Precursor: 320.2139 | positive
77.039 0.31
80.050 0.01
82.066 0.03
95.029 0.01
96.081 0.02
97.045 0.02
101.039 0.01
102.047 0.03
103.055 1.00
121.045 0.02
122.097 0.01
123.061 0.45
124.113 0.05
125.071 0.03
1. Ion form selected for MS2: [M+H]+
2. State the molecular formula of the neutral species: C18H26FN3O
3. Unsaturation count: 7
4. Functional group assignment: tertiary amine, urea, benzene ring, piperidine, aryl fluoride
5. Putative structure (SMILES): C=CCN1CCC(NC(=O)N(C)C(C)c2ccccc2F)CC1
6. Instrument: Bruker timsTOF Pro 2
7. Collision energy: 60 eV
8. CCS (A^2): 175.4
